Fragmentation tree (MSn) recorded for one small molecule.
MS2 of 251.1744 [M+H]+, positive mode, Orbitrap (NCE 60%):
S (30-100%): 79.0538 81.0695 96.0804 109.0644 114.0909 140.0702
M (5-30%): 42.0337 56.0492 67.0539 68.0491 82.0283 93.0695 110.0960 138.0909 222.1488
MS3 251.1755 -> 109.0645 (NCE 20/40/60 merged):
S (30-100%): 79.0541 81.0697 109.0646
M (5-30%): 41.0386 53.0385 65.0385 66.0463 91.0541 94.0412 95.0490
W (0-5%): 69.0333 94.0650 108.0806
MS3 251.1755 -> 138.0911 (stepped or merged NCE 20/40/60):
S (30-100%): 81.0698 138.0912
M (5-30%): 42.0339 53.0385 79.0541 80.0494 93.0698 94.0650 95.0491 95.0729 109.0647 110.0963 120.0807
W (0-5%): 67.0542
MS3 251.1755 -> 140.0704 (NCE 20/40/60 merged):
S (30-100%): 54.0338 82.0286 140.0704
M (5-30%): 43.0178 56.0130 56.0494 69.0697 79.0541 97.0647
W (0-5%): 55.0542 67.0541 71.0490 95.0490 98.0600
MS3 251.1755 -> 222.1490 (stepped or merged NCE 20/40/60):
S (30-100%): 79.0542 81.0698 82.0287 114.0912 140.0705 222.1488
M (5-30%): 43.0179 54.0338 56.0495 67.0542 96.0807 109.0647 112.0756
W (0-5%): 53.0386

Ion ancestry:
C14H23N2O2+ -(C7H14N2O)-> C7H9O+
C14H23N2O2+ -(C6H11NO)-> C8H12NO+
C14H23N2O2+ -(C7H13N)-> C7H10NO2+
C14H23N2O2+ -(CH3N)-> C13H20NO2+
Determine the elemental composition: C14H22N2O2
Predicted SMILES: O=C(C1CC12CCNCC2)N1CC2CCC(C1)O2
